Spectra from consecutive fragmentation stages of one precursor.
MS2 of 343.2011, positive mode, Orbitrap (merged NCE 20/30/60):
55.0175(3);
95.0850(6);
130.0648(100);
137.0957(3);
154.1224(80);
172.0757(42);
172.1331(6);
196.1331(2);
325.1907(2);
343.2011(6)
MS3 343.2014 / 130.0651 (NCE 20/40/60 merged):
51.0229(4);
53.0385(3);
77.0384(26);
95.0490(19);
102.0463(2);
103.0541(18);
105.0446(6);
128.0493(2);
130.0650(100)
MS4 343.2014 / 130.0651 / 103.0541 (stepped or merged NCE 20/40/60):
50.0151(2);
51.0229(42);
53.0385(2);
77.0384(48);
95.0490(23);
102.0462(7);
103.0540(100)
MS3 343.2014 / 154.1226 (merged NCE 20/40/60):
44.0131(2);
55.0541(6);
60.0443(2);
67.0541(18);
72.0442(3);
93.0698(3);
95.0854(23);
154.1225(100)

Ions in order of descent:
C20H27N2O3+, minus C11H19NO3 gives C9H8N+, minus CHN gives C8H7+
C20H27N2O3+, minus C11H11NO2 gives C9H16NO+
- Adduct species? [M+H]+
- Write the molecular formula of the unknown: C20H26N2O3
- Putative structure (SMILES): O=C(O)CC1(CNC(=O)CCc2c[nH]c3ccccc23)CCCCC1
- Annotated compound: [1-({[3-(1H-indol-3-yl)propanoyl]amino}methyl)cyclohexyl]acetic acid
